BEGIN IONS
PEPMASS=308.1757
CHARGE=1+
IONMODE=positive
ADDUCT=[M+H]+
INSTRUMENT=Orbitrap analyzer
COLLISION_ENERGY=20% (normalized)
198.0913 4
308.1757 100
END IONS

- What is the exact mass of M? 307.1685
- Composition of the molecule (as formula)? C19H21N3O
- Formula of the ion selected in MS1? C19H22N3O+
- Assign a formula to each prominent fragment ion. 198.0913 C13H12NO+
- What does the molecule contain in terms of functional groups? amide, benzene ring, pyridine
- Proposed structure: CC(C)c1cc(C(=O)NCCn2cccc2)c2ccccc2n1
